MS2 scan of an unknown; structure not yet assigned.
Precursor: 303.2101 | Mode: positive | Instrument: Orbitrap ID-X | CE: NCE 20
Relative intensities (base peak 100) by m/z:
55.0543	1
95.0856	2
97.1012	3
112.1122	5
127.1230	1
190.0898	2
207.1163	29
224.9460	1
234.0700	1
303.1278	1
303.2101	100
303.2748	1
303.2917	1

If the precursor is [M+H]+, then M = 303.2101 - 1.0073 = 302.2028 Da.
Elemental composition C15H30N2O2S (+0.1 ppm, RDBE 2), picked from 5 formulas within 5 ppm.
Top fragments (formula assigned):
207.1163 C8H19N2O2S+, loss of C7H12
112.1122 C7H14N+, loss of C8H17NO2S
97.1012 C7H13+, loss of C8H18N2O2S
Substructure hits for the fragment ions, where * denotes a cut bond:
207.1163 *NCC1CCCCC1NS(C)(=O)=O
112.1122 *NC(C)C1CCCC1
97.1012 *C(C)C1CCCC1
What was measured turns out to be CC(NCC1CCCCC1NS(C)(=O)=O)C1CCCC1, i.e. C15H30N2O2S.
